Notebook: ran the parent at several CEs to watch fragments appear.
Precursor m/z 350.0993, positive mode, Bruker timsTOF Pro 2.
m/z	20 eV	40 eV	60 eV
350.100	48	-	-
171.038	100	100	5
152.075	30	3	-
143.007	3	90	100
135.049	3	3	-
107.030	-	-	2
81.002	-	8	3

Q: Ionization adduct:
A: [M+H]+
Q: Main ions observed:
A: 171.038 C9H9ClF+; 152.075 C5H14NO2S+
Q: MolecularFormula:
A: C15H21ClFNO3S
Q: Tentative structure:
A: CC(CCS(C)(=O)=O)NC(=O)C(C)(C)c1ccc(Cl)cc1F
